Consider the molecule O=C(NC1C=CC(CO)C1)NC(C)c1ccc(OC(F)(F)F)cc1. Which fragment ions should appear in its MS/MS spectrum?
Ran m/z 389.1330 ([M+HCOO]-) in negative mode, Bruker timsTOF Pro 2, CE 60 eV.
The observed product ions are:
m/z | INTENSITY | assignment
84.991 | 100 | CF3O-
161.022 | 21 | C7H4F3O-
110.062 | 9 | 
80.049 | 5 | C5H6N-
161.016 | 3 | 
144.043 | 3 | 
Collision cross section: 189.4
